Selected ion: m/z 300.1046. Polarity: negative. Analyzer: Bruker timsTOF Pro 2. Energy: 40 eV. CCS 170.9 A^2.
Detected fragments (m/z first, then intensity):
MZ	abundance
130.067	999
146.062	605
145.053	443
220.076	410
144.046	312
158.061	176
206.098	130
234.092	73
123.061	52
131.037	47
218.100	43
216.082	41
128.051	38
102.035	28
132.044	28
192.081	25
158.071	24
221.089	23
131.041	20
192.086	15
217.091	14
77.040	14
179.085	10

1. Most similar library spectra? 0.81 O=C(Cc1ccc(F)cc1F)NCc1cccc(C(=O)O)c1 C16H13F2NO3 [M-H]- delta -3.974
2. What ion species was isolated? [M-H]-
3. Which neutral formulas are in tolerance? C17H16FNO3 (+1.5 ppm), C12H16F5NO2 (+5.8 ppm), C10H21F2N3OS2 (+8.2 ppm), C11H25Cl2N3S (-9.1 ppm); 40 CHNOPSFCl formulas within 10 ppm
4. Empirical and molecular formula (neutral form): C17H16FNO3
5. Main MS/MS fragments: 234.092 C16H12NO-, 220.076 C15H10NO-, 206.098 C15H12N-, 158.061 C10H8NO-, 146.062 C9H8NO-, 145.053 C9H7NO-, 144.046 C9H6NO-, 123.061 C8H8F-
6. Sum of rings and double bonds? 10
7. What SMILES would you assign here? CC(C(=O)NCc1cccc(C(=O)O)c1)c1ccccc1F
